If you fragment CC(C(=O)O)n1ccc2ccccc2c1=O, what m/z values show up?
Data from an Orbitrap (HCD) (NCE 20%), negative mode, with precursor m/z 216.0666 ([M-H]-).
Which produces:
[172.076(100) [C11H10NO-]  144.045(16) [C9H6NO-]  157.053(8) [C10H7NO-]  216.066(6) [C12H10NO3-]]
